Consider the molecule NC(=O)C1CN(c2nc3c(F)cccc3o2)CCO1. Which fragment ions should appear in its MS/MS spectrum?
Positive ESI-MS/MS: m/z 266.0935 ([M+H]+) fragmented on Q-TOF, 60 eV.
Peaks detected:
>30%: [83.029 / 95.029 / 165.046 [C8H6FN2O+]]
5-30%: [75.023 / 90.034 [C6H4N+] / 102.034 [C7H4N+] / 108.025 [C6H3FN+] / 109.032 [C6H4FN+] / 110.040 [C6H5FN+] / 111.024 / 117.045 [C7H5N2+] / 118.029 [C7H4NO+] / 122.040 / 137.027 [C7H4FNO+] / 138.035 [C7H5FNO+] / 151.042 / 152.044 / 153.046 [C7H6FN2O+] / 177.046 [C9H6FN2O+]]
Ion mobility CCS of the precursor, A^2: 151.5
